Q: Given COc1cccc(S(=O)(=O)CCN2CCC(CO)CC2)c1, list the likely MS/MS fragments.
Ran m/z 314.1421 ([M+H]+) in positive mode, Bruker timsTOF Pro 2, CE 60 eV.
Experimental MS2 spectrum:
67.0546 4 "C5H7+"
77.0391 15 "C6H5+"
79.0551 8 "C6H7+"
80.0501 7 "C5H6N+"
81.0710 7 "C6H9+"
82.0652 10 "C5H8N+"
83.0496 19 "C5H7O+"
85.0651 7 "C5H9O+"
92.0261 9 "C6H4O+"
94.0663 9 "C6H8N+"
95.0732 18 "C6H9N+"
96.0807 12 "C6H10N+"
108.0817 9 "C7H10N+"
110.0971 44 "C7H12N+"
128.1078 100 "C7H14NO+"
142.1233 12 "C8H16NO+"
Ion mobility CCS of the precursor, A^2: 174.7
